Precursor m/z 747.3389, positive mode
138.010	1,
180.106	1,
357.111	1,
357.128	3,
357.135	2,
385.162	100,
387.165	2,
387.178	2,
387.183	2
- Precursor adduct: [2M+Na]+
- Which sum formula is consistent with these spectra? C21H22N4O2
- Structure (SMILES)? CC(C)c1nnc(C23CCC2CCN3C(=O)c2cncc3ccccc23)o1
- Which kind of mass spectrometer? Bruker timsTOF Pro 2
- Which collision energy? 60 eV
- Collision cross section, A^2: 270.8
